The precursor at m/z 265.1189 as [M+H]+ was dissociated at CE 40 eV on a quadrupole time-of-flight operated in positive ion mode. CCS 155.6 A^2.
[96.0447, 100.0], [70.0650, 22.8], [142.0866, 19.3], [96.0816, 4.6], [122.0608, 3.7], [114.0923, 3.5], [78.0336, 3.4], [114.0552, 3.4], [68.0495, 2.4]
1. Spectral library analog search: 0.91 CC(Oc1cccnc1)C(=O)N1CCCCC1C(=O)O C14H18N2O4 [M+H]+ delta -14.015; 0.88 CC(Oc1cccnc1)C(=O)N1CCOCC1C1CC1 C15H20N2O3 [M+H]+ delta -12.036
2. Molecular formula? C13H16N2O4
3. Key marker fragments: 70.0650 = pyrrolinium (proline/pyrrolidine immonium)
4. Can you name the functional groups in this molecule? carboxylic acid, amide, pyridine, pyrrolidine
5. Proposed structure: C(C)(Oc1cccnc1)C(=O)N1CCCC1C(=O)O
